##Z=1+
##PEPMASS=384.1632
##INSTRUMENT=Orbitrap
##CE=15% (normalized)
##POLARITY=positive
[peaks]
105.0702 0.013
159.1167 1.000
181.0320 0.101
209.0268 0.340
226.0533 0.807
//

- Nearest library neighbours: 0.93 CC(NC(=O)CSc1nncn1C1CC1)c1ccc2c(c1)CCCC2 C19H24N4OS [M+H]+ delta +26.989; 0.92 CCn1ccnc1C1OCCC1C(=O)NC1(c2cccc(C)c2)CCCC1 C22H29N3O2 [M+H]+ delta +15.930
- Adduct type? [M+H]+
- Chemical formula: C22H25NO3S
- Composition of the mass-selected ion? C22H26NO3S+
- Proposed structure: Cc1cccc(C2(NC(=O)C3CCS(=O)(=O)c4ccccc43)CCCC2)c1
- Annotated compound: N-[1-(3-methylphenyl)cyclopentyl]-1,1-dioxo-3,4-dihydro-2H-1lambda6-benzothiopyran-4-carboxamide
